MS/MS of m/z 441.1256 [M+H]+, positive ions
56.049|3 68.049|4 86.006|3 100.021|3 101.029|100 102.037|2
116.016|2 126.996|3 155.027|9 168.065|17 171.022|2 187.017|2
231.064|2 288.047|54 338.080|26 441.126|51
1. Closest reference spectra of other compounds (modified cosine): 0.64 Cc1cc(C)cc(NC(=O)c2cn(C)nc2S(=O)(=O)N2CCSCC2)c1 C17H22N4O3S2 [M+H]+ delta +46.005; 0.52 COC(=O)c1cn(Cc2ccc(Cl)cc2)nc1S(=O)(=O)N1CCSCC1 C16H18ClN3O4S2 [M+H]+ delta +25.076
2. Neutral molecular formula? C18H24N4O5S2
3. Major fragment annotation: 338.080 C14H16N3O5S+; 288.047 C10H14N3O3S2+; 101.029 C4H7NS+
4. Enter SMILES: CCn1cc(C(=O)Nc2cc(OC)cc(OC)c2)c(S(=O)(=O)N2CCSCC2)n1
5. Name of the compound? N-(3,5-DIMETHOXYPHENYL)-1-ETHYL-3-(THIOMORPHOLINE-4-SULFONYL)-1H-PYRAZOLE-4-CARBOXAMIDE
6. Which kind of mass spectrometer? Orbitrap ID-X, MSn scans merged into one pseudo-MS2
7. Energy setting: stepped or merged NCE 15/20/40/60
